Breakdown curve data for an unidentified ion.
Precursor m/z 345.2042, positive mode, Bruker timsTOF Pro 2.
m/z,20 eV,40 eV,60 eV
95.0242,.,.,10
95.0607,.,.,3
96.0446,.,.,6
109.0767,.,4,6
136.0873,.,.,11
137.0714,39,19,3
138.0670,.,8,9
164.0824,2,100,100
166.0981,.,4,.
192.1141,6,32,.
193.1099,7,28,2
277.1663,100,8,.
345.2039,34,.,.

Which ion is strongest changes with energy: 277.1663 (C14H21N4O2+) at the low end, 164.0824 (C8H10N3O+) at the high end.
ADDUCT: [M+H]+
FRAGMENTS: 277.1663 C14H21N4O2+; 193.1099 C9H13N4O+; 192.1141 C10H14N3O+; 164.0824 C8H10N3O+; 137.0714 C7H9N2O+; 136.0873 C7H10N3+
FORMULA: C17H24N6O2
SMILES: CCOc1ccnc(N2CCN(C(=O)CCCn3cccn3)CC2)n1
NAME: 1-[4-(4-ethoxypyrimidin-2-yl)piperazin-1-yl]-4-(1H-pyrazol-1-yl)butan-1-one
